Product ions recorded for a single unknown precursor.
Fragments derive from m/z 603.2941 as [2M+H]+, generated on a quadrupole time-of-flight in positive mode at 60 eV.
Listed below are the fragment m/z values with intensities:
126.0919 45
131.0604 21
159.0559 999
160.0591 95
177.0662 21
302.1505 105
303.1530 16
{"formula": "C16H19N3O3", "groups": "ester; lactam; benzene ring; imidazole", "smiles": "CCN1CC(COC(=O)c2ccc3c(c2)ncn3C)CC1=O", "name": "(1-ethyl-5-oxopyrrolidin-3-yl)methyl 1-methyl-1H-1,3-benzodiazole-5-carboxylate"}
